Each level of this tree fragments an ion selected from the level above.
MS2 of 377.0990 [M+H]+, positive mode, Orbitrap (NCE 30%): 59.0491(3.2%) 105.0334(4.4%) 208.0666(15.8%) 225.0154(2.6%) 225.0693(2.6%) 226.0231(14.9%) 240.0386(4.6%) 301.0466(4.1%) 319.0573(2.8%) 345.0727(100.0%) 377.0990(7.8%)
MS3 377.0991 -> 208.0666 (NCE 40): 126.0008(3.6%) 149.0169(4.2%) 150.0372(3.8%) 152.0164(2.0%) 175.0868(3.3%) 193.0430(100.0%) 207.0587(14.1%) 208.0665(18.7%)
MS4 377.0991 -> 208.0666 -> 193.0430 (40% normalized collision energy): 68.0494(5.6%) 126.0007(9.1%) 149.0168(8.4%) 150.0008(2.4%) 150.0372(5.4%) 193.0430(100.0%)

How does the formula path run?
C18H21N2O3S2+ -(C8H9O2S)-> C10H12N2OS+ -(CH3)-> C9H9N2OS+
Question: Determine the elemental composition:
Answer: C18H20N2O3S2
Question: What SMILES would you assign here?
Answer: n1(CCOC)c(SCC(=O)c2ccccc2)nc2c(c1=O)SC(C)C2
